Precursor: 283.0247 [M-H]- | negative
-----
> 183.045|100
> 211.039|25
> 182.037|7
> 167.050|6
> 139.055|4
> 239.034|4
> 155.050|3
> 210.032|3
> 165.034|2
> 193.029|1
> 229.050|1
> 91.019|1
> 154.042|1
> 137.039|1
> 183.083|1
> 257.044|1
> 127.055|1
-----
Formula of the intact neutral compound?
C15H8O6
Precursor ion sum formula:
C15H7O6-
Anyone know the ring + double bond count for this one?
12
Identify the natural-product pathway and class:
Polyketides; Polycyclic aromatic polyketides; Anthraquinones and anthrones
Structure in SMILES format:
O=C(O)c1cc(O)c2c(c1)C(=O)c1cccc(O)c1C2=O
Which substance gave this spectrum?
Rhein
Where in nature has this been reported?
Rheum palmatum, Rheum australe and others
Instrument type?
Orbitrap ID-X
Collision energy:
60% (normalized)
